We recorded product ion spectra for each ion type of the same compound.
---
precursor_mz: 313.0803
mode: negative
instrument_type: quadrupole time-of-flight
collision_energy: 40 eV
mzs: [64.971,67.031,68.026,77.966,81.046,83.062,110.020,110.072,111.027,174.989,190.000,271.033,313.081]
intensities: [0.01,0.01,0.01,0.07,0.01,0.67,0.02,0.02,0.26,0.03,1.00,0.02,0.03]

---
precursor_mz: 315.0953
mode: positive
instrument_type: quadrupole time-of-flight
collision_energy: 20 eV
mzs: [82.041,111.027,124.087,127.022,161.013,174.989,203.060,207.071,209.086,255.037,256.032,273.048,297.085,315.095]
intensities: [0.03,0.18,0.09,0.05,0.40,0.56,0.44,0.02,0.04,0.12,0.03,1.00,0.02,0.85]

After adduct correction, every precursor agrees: 314.0876 from 313.0803 as [M-H]-, 314.0880 from 315.0953 as [M+H]+.
Formula: C12H18N4O2S2
Fragments: from the [M-H]- precursor, 190.000 C6H8NO2S2-; 111.027 C6H7S-; 77.966 NO2S-
Smiles: Cc1cc(S(=O)(=O)NCc2ncnn2C(C)C)sc1C
